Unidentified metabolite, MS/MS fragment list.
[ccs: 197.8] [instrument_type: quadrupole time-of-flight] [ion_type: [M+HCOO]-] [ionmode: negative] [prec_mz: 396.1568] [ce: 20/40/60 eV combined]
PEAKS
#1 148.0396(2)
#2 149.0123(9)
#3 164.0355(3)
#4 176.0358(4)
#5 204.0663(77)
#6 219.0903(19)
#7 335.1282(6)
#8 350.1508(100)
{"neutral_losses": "CH2O2 (formic acid from the adduct) to 350.1508", "formula": "C20H21N3O3", "smiles": "COc1ccc(NC(=O)C2CCC2)cc1OCc1cn2ccccc2n1", "name": "N-[3-({imidazo[1,2-a]pyridin-2-yl}methoxy)-4-methoxyphenyl]cyclobutanecarboxamide"}
